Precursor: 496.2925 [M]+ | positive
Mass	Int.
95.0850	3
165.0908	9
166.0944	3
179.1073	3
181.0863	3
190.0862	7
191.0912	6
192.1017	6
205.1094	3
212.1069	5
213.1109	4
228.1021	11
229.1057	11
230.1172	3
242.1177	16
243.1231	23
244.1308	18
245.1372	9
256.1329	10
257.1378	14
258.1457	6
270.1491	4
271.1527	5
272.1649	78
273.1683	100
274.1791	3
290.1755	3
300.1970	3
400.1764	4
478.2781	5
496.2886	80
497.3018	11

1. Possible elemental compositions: C24H40F4N2O4 (+1.3 ppm), C29H40N2O5 (-1.4 ppm), C16H39F3N8O6 (-2.9 ppm); 63 CHNOPSFCl formulas within 5 ppm
2. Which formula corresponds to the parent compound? C29H40N2O5
3. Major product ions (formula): 272.1649 C17H22NO2+, 256.1329 C16H18NO2+, 242.1177 C15H16NO2+, 228.1021 C14H14NO2+, 212.1069 C14H14NO+, 192.1017 C11H14NO2+, 190.0862 C11H12NO2+, 165.0908 C10H13O2+
4. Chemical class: Alkaloids and derivatives / Emetine alkaloids
5. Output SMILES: CCC1C[N+]2([O-])CCc3cc(OC)c(OC)cc3C2CC1CC1NCCc2cc(OC)c(OC)cc21
6. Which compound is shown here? challenge-213
7. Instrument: Orbitrap ID-X
8. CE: NCE 20/30/60 merged
